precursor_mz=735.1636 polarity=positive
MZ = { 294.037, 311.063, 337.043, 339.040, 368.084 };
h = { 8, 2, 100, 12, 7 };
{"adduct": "[2M+H]+", "neutral_mass": "367.0773", "formula": "C14H17N5O3S2", "rdbe": "9", "smiles": "CCOc1ccccc1Nc1nnc(SCC(=O)NC(=O)NC)s1", "instrument": "Bruker timsTOF Pro 2", "collision_energy": "40 eV", "ccs": "250.5"}
